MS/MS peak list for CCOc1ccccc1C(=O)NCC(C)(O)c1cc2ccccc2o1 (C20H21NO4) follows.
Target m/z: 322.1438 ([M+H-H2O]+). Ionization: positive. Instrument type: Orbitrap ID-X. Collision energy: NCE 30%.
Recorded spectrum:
m/e	Rel. Int.
106.0647	7
121.0282	2
121.0645	42
131.0489	5
149.0594	100
